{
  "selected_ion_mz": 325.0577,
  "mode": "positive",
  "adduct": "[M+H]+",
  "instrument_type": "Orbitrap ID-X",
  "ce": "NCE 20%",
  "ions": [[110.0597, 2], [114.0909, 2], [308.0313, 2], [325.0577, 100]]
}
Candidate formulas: C10H17ClF3O4P (-0.3 ppm), C16H12N4S2 (+0.3 ppm), C7H12F4N4O4S (-3.4 ppm), C15H16O4S2 (+4.4 ppm); 45 CHNOPSFCl formulas within 5 ppm. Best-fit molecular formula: C16H12N4S2. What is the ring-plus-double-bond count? 13. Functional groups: pyridine; thiophene; pyrimidine. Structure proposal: c1ccc(CNc2ncnc3scc(-c4cccs4)c23)nc1.
